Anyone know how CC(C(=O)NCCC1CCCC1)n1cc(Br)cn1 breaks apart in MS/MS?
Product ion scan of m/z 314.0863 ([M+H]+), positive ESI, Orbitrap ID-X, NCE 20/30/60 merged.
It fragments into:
44.049 2 C2H6N+
55.054 21 C4H7+
58.065 21 C3H8N+
67.041 3 C4H5N+
68.037 5 C3H4N2+
69.070 3 C5H9+
93.044 3 C5H5N2+
94.052 54 C5H6N2+
95.060 2 C5H7N2+
95.085 5 C7H11+
97.101 5 C7H13+
105.070 2
121.101 4
140.143 52 C9H18N+
168.138 8 C10H18NO+
172.971 100 C5H6BrN2+
314.086 55 C13H21BrN3O+
